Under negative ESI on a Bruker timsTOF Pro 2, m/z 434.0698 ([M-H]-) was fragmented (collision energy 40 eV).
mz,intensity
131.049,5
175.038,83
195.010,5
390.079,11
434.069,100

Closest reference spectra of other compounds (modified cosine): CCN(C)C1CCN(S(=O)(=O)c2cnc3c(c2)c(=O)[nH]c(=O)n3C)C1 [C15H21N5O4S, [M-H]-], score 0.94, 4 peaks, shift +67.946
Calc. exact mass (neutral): 435.0768
Which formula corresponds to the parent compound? C18H18ClN5O4S
Ring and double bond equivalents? 12
Which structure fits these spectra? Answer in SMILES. Cn1c(=O)[nH]c(=O)c2cc(S(=O)(=O)N3CCN(c4cccc(Cl)c4)CC3)cnc21
